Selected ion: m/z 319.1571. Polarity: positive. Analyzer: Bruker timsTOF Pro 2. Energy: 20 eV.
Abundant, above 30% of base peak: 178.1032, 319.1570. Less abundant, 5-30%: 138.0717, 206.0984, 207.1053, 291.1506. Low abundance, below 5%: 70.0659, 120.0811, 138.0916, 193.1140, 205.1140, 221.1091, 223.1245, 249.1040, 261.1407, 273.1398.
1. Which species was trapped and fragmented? [M+H]+
2. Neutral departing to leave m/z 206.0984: C4H7N3O
3. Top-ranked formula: C16H19FN4O2
4. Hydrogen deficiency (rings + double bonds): 9
5. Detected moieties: lactam, alcohol, benzene ring, aryl fluoride
6. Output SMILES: Cc1ccc(F)c(N2CCCC(n3cc(CCO)nn3)C2=O)c1
